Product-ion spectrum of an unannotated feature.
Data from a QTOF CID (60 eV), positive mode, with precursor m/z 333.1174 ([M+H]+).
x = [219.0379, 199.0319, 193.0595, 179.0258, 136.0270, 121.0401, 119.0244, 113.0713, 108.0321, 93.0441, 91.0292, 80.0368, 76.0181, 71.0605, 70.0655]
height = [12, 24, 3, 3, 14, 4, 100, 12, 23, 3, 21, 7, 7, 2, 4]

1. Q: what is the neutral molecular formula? C13H15F3N4O3
2. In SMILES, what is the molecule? CC1C(=O)NCCN1C(=O)Nc1ccnc(OCC(F)(F)F)c1
